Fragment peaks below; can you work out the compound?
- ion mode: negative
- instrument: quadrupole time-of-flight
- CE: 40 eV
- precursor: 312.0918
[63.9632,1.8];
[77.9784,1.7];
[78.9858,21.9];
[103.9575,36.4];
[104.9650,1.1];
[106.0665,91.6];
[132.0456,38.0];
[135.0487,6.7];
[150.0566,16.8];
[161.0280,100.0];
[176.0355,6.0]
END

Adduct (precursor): [M-H]-. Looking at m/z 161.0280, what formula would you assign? C6H9O3S-. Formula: C14H19NO5S. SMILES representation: Cc1cc(NC(=O)CS(=O)(=O)C(C)(C)C)ccc1C(=O)O.
